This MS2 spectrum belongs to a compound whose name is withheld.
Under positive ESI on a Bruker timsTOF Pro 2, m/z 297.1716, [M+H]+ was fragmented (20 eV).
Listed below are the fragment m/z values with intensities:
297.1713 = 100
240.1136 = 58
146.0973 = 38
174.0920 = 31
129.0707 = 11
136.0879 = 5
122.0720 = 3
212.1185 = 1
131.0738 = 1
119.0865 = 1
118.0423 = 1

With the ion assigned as [M+H]+, the free molecule has mass 297.1716 - 1.0073 = 296.1643.
Exam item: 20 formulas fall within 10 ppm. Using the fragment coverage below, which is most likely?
C17H20N4O +2.1 ppm, 100%
C15H25N2O2P -3.5 ppm, 99%
C10H17FN10 +7.3 ppm, 99%
Both C17H20N4O and C10H17FN10 annotate the same product ions, yet the formula is C17H20N4O (+2.1 ppm, RDBE 10).
Peak-by-peak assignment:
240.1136 C14H14N3O+, loss of C3H7N
174.0920 C11H12NO+, loss of C6H9N3
146.0973 C10H12N+, loss of C7H9N3O
136.0879 C7H10N3+, loss of C10H11NO
122.0720 C6H8N3+, loss of C11H13NO
Here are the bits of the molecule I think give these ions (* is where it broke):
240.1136 *C(=O)c1ccc(CN(C)c2nccc(C)n2)cc1
174.0920 *Cc1ccc(C(=O)NC2CC2)cc1
136.0879 *CN(C)c1nccc(C)n1
122.0720 *N(C)c1nccc(C)n1
With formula C17H20N4O, the structure that explains the spectrum is c1cnc(N(C)Cc2ccc(C(=O)NC3CC3)cc2)nc1C.
